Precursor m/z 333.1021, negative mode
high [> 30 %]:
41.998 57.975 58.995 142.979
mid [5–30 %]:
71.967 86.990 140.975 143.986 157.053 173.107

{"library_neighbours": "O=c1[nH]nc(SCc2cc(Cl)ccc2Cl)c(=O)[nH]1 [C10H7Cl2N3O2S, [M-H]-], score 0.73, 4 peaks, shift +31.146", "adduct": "[M-H]-", "neutral_mass": "334.1100", "candidate_formulas": "C15H18N4O3S (-1.8 ppm), C16H19N2O4P (+3.4 ppm), C11H21ClF2N2O5 (-4.0 ppm), C14H23Cl2F3O (+4.7 ppm); 37 CHNOPSFCl formulas within 5 ppm", "formula": "C15H18N4O3S", "diagnostic_ions": "41.998 = cyanate", "groups": "amide; thioether; benzene ring", "smiles": "CCCCc1ccc(NC(=O)CSc2n[nH]c(=O)[nH]c2=O)cc1", "instrument": "Orbitrap ID-X", "collision_energy": "60% (normalized)"}
